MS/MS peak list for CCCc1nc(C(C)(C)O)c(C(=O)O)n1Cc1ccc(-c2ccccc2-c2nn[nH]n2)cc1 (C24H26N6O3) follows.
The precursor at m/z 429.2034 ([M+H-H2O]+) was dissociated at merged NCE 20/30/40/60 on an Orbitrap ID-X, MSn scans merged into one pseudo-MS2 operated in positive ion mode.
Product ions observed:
strong (>30%): 190.0650 207.0915 [C14H11N2+]
medium (5-30%): 70.0650 152.0619 [C12H8+] 163.0542 [C13H7+] 178.0777 180.0807 191.0728 195.1126 [C10H15N2O2+] 205.0760 [C14H9N2+] 235.0989 [C14H11N4+] 235.1041
